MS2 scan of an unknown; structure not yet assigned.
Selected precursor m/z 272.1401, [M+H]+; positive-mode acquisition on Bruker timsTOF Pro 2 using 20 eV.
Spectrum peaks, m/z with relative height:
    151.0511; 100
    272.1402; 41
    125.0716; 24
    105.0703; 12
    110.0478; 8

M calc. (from [M+H]+): 272.1401 - 1.0073 = 271.1328 Da
There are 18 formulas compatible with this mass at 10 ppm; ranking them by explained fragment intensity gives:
C12H18FN3O3 -1.5 ppm, 100%
C15H17N3O2 +2.8 ppm, 100%
C12H21N3O2S -9.7 ppm, 100%
C7H19ClFN7O +1.7 ppm, 83%
C8H17N9S +0.2 ppm, 77%
Equal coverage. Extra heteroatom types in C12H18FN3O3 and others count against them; C15H17N3O2 stands (+2.8 ppm, RDBE 9).
Annotated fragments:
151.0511 C7H7N2O2+, loss of C8H11N
125.0716 C6H9N2O+, loss of C9H9NO
110.0478 C5H6N2O+, loss of C10H12NO
105.0703 C8H9+, loss of C7H9N3O2
Explained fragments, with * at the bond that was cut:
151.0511 *C(=O)Nc1cccnc1OC
125.0716 *Nc1cccnc1OC
110.0478 *Nc1cccnc1O*
105.0703 *C(C)c1ccccc1
Confirmed: COc1ncccc1NC(=O)NC(C)c1ccccc1 (C15H17N3O2).
